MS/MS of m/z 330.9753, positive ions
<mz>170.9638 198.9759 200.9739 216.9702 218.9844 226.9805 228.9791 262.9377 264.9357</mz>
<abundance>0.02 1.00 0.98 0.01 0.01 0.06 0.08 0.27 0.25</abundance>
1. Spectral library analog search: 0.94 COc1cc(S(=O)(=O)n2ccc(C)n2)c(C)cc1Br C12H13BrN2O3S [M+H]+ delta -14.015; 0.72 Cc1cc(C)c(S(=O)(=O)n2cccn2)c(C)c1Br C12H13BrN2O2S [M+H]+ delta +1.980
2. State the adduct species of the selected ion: [M+H]+
3. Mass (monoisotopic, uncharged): 329.9674
4. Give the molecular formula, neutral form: C11H11BrN2O3S
5. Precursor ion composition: C11H12BrN2O3S+
6. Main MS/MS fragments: 262.9377 C8H8BrO3S+, 198.9759 C8H8BrO+
7. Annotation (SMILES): c1ccn(S(=O)(=O)c2cc(OC)c(Br)cc2C)n1
8. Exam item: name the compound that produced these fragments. 1-(4-bromo-5-methoxy-2-methylbenzenesulfonyl)-1H-pyrazole
9. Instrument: Bruker timsTOF Pro 2
10. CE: 20 eV
11. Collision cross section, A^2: 161.3
